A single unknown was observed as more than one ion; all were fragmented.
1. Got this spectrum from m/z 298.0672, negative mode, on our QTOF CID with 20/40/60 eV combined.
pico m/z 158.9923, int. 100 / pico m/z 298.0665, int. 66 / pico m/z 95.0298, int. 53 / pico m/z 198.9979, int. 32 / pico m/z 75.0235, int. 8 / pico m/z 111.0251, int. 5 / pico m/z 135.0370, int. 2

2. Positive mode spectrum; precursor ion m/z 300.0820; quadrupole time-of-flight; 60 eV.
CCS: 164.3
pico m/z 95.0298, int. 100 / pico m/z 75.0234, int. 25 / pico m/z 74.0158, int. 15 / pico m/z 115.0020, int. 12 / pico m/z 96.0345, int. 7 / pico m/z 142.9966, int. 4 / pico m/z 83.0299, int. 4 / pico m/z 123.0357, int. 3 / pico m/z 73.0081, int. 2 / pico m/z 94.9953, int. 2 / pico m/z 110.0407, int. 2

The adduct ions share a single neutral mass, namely 299.0745 from 298.0672 as [M-H]-, 299.0747 from 300.0820 as [M+H]+.
Q: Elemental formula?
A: C12H14FN3O3S
Q: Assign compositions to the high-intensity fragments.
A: from the [M-H]- precursor, 158.9923 C6H4FO2S-; 95.0298 C6H4F-; 75.0235 C6H3-
Q: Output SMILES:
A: CC(C)(C)c1nc(NS(=O)(=O)c2cccc(F)c2)no1
